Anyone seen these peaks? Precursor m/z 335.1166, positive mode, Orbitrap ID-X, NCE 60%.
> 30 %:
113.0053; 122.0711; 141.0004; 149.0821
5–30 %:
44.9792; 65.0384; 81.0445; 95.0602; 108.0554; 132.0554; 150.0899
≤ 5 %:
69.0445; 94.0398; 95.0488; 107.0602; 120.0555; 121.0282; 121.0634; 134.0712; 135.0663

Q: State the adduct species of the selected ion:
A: [M+H]+
Q: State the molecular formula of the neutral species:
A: C15H18N4O3S
Q: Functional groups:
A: sulfonamide; benzene ring; imidazole; pyrazole
Q: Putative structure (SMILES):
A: CCOc1ccccc1S(=O)(=O)NCCn1ccn2nccc12
